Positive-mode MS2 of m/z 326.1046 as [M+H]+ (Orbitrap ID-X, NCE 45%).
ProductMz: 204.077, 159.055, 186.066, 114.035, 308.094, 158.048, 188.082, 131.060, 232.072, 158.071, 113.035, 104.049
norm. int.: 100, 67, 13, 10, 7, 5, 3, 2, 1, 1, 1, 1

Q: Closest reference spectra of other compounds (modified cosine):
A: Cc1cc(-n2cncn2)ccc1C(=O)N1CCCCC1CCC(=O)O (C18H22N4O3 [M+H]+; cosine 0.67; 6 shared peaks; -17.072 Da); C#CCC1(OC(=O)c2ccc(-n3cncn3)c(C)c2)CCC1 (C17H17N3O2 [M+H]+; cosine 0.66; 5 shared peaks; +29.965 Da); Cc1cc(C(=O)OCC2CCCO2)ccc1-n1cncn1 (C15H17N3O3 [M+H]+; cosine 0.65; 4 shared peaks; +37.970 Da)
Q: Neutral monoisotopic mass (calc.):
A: 325.0975
Q: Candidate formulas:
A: C16H12FN5O2 (-0.6 ppm), C11H13ClFN9 (+2.1 ppm), C7H18ClF2N5O5 (+2.7 ppm), C10H18Cl2FN7 (-3.5 ppm), C11H20F5NS2 (+4.9 ppm); 30 CHNOPSFCl formulas within 5 ppm
Q: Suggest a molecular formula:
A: C16H12FN5O2
Q: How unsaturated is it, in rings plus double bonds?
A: 13
Q: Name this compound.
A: Auglurant
Q: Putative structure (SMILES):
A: Cc1cc(Oc2cncnc2)cc(C(=O)Nc2ccc(F)cn2)n1
